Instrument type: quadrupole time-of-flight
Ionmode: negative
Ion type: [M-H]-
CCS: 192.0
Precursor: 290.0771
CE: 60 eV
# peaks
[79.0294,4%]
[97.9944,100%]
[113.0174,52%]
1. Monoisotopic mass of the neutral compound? 291.0842
2. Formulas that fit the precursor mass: C14H14FN3OS (+0.7 ppm), C7H11F2N9S (+6.0 ppm), C7H19Cl2N5O3 (-7.3 ppm); 39 CHNOPSFCl formulas within 10 ppm
3. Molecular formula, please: C14H14FN3OS
4. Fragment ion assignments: 113.0174 C4H5N2S-, 97.9944 C3H2N2S-, 79.0294 C4H3N2-
5. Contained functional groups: urea; benzene ring; thiazole; aryl fluoride
6. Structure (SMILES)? Cc1cnc(NC(=O)NC2CCc3cc(F)ccc32)s1
